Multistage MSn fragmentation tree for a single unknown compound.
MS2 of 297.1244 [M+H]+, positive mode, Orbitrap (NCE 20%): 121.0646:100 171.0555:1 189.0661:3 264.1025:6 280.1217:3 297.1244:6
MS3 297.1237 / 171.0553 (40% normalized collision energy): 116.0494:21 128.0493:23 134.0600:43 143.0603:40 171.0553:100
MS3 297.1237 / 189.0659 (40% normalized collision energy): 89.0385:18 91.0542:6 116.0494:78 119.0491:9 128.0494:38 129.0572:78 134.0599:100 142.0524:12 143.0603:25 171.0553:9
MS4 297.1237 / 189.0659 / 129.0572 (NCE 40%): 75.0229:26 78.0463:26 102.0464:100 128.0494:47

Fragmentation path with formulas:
C17H17N2O3+, minus C7H10O2 gives C10H7N2O+
C17H17N2O3+, minus C7H8O gives C10H9N2O2+, minus CH2NO2 gives C9H7N+
{"formula": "C17H16N2O3", "class": "Indoles and derivatives / Indolecarboxylic acids and derivatives", "smiles": "COc1ccc(Cn2ccc3ccc(C(=O)NO)cc32)cc1"}
